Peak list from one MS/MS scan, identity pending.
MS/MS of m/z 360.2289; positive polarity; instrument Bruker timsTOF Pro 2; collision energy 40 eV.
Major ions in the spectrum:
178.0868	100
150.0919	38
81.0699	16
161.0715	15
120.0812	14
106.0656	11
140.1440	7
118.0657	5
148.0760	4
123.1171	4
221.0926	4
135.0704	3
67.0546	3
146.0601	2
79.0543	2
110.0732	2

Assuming [M+H]+, subtracting the adduct gives 360.2289 - 1.0073 = 359.2216 Da for the neutral.
10 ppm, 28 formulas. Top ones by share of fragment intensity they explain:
C13H29N9OS +0.1 ppm, 93%
C20H29N3O3 +2.0 ppm, 99%
C17H31ClFN5 -10.0 ppm, 93%
The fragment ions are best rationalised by C20H29N3O3 (delta +2.0 ppm, RDBE 8).
Assign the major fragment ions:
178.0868 C10H12NO2+, loss of C10H18N2O
161.0715 C9H9N2O+, loss of C11H21NO2
150.0919 C9H12NO+, loss of C11H18N2O2
148.0760 C9H10NO+, loss of C11H20N2O2
140.1440 C9H18N+, loss of C11H12N2O3
120.0812 C8H10N+, loss of C12H20N2O3
118.0657 C8H8N+, loss of C12H22N2O3
106.0656 C7H8N+, loss of C13H22N2O3
81.0699 C6H9+, loss of C14H21N3O3
Substructures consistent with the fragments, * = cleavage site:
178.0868 *Cc1cccc(NC(=O)COC)c1
161.0715 *CC(=O)Nc1cccc(CN*)c1
150.0919 *CC(=O)Nc1cccc(C*)c1
148.0760 *CC(=O)Nc1cccc(C*)c1
Everything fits C1CCCCCC2CN(C(=O)NCc3cccc(NC(=O)COC)c3)C12, a C20H29N3O3 molecule.
FYI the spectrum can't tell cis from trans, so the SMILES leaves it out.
